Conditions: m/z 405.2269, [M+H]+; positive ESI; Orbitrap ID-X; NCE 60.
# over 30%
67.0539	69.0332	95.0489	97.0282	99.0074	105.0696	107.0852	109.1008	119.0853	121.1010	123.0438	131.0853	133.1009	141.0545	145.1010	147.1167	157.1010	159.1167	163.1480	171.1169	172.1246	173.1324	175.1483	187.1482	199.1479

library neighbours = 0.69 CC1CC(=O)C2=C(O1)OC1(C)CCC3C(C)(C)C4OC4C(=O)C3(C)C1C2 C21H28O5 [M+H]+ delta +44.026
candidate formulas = C23H32O6 (-0.7 ppm), C16H35ClF2N4OS (+2.0 ppm), C16H29FN6O5 (+3.2 ppm); 37 CHNOPSFCl formulas within 5 ppm
formula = C23H32O6
precursor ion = C23H33O6+
class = Organoheterocyclic compounds > Naphthopyrans
smiles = CC(=O)OC1CC(=O)C2(C)C3CC4=C(OC(C)CC4=O)OC3(C)CCC2C1(C)C
